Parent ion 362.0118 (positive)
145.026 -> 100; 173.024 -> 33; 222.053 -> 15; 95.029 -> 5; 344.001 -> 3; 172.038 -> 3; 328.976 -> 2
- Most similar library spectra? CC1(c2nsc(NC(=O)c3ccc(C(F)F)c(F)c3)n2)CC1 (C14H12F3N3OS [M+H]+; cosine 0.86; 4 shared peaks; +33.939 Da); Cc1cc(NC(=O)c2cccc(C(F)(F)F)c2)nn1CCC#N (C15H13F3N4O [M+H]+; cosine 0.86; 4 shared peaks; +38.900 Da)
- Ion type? [M+H]+
- Formula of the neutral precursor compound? C13H11BrF3N3O
- Fragmentation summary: 145.026 C7H4F3+
- Give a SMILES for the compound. CCc1n[nH]c(NC(=O)c2cccc(C(F)(F)F)c2)c1Br
- Instrument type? Bruker timsTOF Pro 2
- CE: 60 eV
- Collision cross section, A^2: 171.7
